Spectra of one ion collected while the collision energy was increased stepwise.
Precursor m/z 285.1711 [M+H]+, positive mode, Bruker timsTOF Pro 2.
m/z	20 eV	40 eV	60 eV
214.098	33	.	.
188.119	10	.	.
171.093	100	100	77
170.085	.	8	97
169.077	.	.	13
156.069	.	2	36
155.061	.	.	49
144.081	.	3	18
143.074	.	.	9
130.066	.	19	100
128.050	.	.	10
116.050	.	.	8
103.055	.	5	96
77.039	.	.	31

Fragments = 214.098 C12H12N3O+; 171.093 C11H11N2+; 170.085 C11H10N2+; 169.077 C11H9N2+; 156.069 C10H8N2+; 155.061 C10H7N2+; 77.039 C6H5+
Formula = C16H20N4O
Smiles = Cn1ccnc1C(NC(=O)NCC1CC1)c1ccccc1
